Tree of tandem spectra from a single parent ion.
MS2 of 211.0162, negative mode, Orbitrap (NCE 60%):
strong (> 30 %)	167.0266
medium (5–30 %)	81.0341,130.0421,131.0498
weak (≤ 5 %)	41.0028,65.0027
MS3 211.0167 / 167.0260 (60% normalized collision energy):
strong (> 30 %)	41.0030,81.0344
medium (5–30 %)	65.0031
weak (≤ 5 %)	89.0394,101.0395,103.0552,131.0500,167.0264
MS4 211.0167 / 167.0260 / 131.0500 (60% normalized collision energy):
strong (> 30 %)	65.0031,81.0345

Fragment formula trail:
C10H8ClO3-, minus CO2 gives C9H8ClO-, minus ClH gives C9H7O-
Q: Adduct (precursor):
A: [M-H]-
Q: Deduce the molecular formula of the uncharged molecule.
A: C10H9ClO3
Q: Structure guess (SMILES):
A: O=C(O)C1COc2ccc(Cl)cc2C1
